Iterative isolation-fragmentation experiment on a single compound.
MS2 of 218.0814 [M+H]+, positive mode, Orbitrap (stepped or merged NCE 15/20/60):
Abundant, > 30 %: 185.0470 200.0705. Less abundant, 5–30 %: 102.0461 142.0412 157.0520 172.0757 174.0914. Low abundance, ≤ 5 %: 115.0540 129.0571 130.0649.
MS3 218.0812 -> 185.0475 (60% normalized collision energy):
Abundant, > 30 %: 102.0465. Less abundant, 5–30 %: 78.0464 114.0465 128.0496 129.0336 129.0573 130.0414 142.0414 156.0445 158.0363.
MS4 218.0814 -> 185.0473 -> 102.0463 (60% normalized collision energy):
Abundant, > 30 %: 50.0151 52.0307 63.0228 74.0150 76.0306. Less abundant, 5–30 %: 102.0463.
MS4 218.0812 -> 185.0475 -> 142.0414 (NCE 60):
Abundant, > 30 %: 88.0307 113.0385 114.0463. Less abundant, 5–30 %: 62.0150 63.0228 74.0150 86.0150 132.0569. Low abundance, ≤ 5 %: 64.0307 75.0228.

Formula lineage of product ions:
C12H12NO3+ -(CH5O)-> C11H7NO2+ -(CHNO)-> C10H6O+
Formula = C12H11NO3
Smiles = COc1ccccc1-c1c[nH]cc1C(=O)O
Name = 4-(2-methoxyphenyl)-1H-pyrrole-3-carboxylic acid
